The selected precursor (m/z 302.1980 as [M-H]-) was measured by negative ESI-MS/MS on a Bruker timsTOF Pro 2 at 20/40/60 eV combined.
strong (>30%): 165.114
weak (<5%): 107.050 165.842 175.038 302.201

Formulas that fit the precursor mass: C16H33NS2 (-0.5 ppm), C16H25N5O (-2.1 ppm), C15H29NO5 (+2.3 ppm), C16H30FNOS (+6.8 ppm), C14H30N3O2P (-7.5 ppm); 8 CHNOPSFCl formulas within 10 ppm. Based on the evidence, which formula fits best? C16H25N5O. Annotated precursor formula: C16H24N5O-. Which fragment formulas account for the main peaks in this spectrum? 165.114 C8H13N4-. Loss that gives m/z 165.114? C8H11NO. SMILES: c1cnc(C2CN(C(=O)NCCC3=CCCC3)CCN2C)[nH]1. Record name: N-[2-(cyclopent-1-en-1-yl)ethyl]-3-(1H-imidazol-2-yl)-4-methylpiperazine-1-carboxamide.
